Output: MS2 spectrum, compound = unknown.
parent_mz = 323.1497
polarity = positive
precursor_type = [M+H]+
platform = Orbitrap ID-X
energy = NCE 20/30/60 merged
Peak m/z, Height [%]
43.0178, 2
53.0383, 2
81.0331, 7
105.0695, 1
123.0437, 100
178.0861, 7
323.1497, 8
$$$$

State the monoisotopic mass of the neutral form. 322.1430
Precursor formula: C18H19N4O2+
Exercise: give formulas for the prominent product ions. 178.0861 C10H12NO2+; 123.0437 C7H7O2+; 81.0331 C5H5O+
m/z 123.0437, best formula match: C7H7O2+
Which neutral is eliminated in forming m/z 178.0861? C8H7N3
Molecular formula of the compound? C18H18N4O2
Equivalents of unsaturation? 12
Structural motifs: amide; benzene ring; furan
Annotation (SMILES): Cc1cc(C(=O)N2CC(n3cc(-c4ccccc4)nn3)C2)c(C)o1
